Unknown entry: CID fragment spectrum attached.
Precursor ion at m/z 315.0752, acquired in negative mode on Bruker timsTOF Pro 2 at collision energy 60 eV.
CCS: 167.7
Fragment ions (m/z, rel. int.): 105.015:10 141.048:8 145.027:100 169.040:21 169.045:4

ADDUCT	[M-H]-
FORMULA	C17H11F3N2O
SMILES	N(C(=O)c1cccc(C(F)(F)F)c1)c1cccc2cnccc12
